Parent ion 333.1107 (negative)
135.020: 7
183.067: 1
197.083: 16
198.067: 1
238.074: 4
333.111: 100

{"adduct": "[M-H]-", "candidate_formulas": "C13H25ClF2O3S (-0.4 ppm), C17H14N6O2 (+0.5 ppm), C12H17F3N6S (-2.3 ppm); 40 CHNOPSFCl formulas within 5 ppm", "formula": "C17H14N6O2", "fragments": "238.074 C12H8N5O-; 197.083 C11H9N4-; 135.020 C6H3N2O2-", "groups": "amide; benzene ring; pyridine; pyrazole", "smiles": "Oc1cncc(C(=O)Nc2[nH]nc3c2c(-c2ccccc2)nn3C)c1", "instrument": "Orbitrap ID-X", "collision_energy": "20% (normalized)"}
